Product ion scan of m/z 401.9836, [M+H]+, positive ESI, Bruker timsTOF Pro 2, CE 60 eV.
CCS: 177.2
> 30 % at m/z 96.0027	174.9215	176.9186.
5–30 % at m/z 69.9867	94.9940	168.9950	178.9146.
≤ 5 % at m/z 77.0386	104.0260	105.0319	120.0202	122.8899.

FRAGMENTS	174.9215 C5H4BrS+, 168.9950 C7H5O3S+, 96.0027 C5H4S+
FORMULA	C15H16BrNO3S2
GROUPS	amide; benzene ring; thiophene; aryl bromide
SMILES	CCS(=O)(=O)c1ccccc1C(=O)N(C)Cc1cc(Br)cs1
